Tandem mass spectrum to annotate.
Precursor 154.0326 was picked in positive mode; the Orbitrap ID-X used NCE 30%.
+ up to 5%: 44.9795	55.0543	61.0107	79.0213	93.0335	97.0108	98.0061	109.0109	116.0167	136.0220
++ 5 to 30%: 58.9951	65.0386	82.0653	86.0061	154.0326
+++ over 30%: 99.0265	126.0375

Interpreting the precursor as [M+H-H2O]+ gives M = 154.0326 + 17.0033, i.e. 171.0359 Da.
Exam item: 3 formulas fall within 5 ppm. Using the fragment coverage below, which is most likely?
C7H9NO2S +2.9 ppm, 100%
C4H10FNO3S -3.8 ppm, 13%
For C7H9NO2S, m/z 97.0108 corresponds to C5H5S+; C4H10FNO3S offers no such fragment.
Chosen: C7H9NO2S. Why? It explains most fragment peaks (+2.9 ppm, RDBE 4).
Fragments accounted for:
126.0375 C6H8NS+, loss of carbon monoxide (CO)
116.0167 C4H6NOS+, loss of C3H2
109.0109 C6H5S+, loss of CH3NO
98.0061 C4H4NS+, loss of C3H4O
86.0061 C3H4NS+, loss of C4H4O
Bond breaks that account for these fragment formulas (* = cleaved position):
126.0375 *c1ncsc1C(C)C
86.0061 *c1ncsc1*
What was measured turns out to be CC(C)c1scnc1C(=O)O, i.e. C7H9NO2S.
